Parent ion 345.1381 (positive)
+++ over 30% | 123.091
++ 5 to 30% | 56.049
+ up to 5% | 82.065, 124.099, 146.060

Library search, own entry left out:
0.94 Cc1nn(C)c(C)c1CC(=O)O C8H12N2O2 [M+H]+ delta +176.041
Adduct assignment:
[M+H]+
Neutral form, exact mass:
344.1307
Formula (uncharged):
C17H20N4O2S
Structure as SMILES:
Cc1nn(C)c(C)c1CN(C)S(=O)(=O)c1cccc2cccnc12
MS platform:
Orbitrap ID-X
Which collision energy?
NCE 60
